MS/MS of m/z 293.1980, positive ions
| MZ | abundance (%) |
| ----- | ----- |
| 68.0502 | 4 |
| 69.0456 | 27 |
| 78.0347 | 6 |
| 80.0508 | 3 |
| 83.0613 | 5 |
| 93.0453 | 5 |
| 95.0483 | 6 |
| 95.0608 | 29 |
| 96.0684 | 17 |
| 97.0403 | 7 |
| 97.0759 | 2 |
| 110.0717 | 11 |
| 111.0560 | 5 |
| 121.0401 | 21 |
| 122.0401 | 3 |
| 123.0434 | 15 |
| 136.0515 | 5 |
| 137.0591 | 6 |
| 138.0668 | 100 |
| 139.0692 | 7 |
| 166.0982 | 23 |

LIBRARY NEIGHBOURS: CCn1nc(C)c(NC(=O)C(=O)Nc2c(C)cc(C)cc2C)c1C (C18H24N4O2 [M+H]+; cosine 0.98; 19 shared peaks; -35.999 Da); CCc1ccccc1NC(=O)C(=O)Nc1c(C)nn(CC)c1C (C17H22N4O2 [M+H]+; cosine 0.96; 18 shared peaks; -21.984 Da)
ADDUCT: [M+H]+
FORMULA: C15H24N4O2
SMILES: CCn1nc(C)c(NC(=O)N2CC=C(COC)CC2)c1C
INSTRUMENT: Bruker timsTOF Pro 2
COLLISION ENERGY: 60 eV
CCS: 178.2
